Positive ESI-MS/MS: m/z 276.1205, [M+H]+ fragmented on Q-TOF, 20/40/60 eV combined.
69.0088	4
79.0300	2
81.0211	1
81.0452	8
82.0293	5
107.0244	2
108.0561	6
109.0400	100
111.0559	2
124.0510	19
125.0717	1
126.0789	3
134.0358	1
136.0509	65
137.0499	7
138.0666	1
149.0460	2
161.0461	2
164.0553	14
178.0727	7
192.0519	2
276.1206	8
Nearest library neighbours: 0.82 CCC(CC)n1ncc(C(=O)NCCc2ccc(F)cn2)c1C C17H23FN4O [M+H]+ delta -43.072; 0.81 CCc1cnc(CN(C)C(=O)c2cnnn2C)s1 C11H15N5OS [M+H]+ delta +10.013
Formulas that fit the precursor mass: C13H16F3NO2 (-0.3 ppm), C11H13N7O2 (+0.5 ppm), C16H18FNS (-4.3 ppm), C10H17F4NO3 (-4.5 ppm), C13H19F2NOS (-8.4 ppm); 22 CHNOPSFCl formulas within 10 ppm
Predicted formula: C11H13N7O2
Structural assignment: n1cc2c(=O)n(Cc3nc(C(C)C)no3)nnc2n1C
Identify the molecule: 7-methyl-3-{[3-(propan-2-yl)-1,2,4-oxadiazol-5-yl]methyl}-3H,4H,7H-pyrazolo[3,4-d][1,2,3]triazin-4-one
